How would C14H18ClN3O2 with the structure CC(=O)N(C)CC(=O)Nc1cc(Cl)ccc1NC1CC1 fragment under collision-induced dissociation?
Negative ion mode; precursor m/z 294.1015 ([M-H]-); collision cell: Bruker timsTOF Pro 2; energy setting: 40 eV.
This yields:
High [over 30%] | 151.007,179.038
Mid [5 to 30%] | 164.015,181.054
Low [up to 5%] | 97.018,115.030,194.050
